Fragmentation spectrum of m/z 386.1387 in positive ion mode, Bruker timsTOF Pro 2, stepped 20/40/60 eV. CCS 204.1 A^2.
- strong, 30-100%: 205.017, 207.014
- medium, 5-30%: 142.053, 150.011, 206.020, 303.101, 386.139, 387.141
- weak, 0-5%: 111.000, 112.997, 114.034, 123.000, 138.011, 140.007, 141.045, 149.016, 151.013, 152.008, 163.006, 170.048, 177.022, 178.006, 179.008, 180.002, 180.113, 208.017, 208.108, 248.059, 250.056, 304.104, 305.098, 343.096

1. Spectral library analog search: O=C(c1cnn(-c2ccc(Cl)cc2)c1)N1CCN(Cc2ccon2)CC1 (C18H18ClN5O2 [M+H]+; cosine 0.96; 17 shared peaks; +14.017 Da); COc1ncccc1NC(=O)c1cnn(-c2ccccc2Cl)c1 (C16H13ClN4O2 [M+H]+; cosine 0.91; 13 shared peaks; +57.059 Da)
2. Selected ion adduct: [M+H]+
3. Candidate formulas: C19H20ClN5O2 (+2.3 ppm), C14H20ClF4N5O (+5.6 ppm), C19H17F2N5O2 (-9.4 ppm); 113 CHNOPSFCl formulas within 10 ppm
4. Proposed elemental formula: C19H20ClN5O2
5. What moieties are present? amide; tertiary amine; benzene ring; piperazine; pyrazole; aryl chloride
6. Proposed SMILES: Cc1cc(CN2CCN(C(=O)c3cnn(-c4cccc(Cl)c4)c3)CC2)no1
